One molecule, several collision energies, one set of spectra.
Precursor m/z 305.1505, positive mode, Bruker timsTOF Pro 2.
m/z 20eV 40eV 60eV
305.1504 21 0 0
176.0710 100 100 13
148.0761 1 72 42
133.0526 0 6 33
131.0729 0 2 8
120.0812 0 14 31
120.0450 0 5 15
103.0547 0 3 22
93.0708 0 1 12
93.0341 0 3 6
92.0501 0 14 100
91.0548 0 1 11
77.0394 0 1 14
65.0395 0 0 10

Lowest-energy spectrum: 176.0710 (C10H10NO2+) on top. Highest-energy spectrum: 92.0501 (C6H6N+) on top.
ADDUCT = [M+H]+
FRAGMENTS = 176.0710 C10H10NO2+, 148.0761 C9H10NO+, 133.0526 C8H7NO+, 120.0812 C8H10N+, 120.0450 C7H6NO+, 92.0501 C6H6N+, 77.0394 C6H5+
FORMULA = C16H20N2O4
SMILES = c1c(NC(=O)CC)cccc1C(=O)N1CC(C)C(C(=O)O)C1
